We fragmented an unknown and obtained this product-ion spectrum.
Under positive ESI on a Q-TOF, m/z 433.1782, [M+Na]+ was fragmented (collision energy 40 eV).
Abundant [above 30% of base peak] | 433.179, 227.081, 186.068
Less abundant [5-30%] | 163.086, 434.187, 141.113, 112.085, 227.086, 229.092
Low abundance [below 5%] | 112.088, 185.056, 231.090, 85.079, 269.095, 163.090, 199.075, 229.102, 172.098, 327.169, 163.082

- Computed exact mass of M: 410.1875
- Which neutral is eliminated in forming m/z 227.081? C7H19NaO3S
- From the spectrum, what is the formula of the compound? C20H30N2O5S
- Ring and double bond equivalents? 7
- Elucidated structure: CCCS(=O)(=O)NC1CCN(C(=O)COc2cccc3c2OC(C)(C)C3)CC1
- What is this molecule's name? N-(1-{2-[(2,2-dimethyl-2,3-dihydro-1-benzofuran-7-yl)oxy]acetyl}piperidin-4-yl)propane-1-sulfonamide
